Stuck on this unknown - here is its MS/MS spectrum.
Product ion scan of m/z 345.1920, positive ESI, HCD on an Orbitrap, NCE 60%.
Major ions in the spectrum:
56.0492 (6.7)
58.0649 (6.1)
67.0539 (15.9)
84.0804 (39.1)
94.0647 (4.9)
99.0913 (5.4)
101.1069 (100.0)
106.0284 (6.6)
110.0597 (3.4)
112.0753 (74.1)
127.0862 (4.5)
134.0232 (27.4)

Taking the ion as [M+H]+, the neutral mass is 345.1920 - 1.0073 = 344.1847 Da.
The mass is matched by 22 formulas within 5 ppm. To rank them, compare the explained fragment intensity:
C18H24N4O3 -0.3 ppm, 100%
C13H25ClN8O +2.1 ppm, 100%
C12H25N8O2P +2.7 ppm, 100%
C11H21FN10O2 +4.1 ppm, 100%
C11H24N10OS -2.3 ppm, 91%
Result: C18H24N4O3 (-0.3 ppm, RDBE 9). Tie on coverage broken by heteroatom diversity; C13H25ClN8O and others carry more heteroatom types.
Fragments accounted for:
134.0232 C7H4NO2+, loss of C11H21N3O
112.0753 C6H10NO+, loss of C12H15N3O2
106.0284 C6H4NO+, loss of C12H21N3O2
101.1069 C5H13N2+, loss of C13H12N2O3
84.0804 C5H10N+, loss of C13H15N3O3; tetrahydropyridinium (piperidine type)
67.0539 C5H7+, loss of C13H18N4O3
56.0492 C3H6N+, loss of C15H19N3O3
Pieces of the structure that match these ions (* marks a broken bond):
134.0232 *C(=O)c1cc2occc2[nH]1
106.0284 *c1cc2occc2[nH]1
101.1069 *N1CCN(C)CC1
Confirmed: c1(C(=O)N2CCC(C(=O)N3CCN(C)CC3)CC2)cc2occc2[nH]1 (C18H24N4O3).
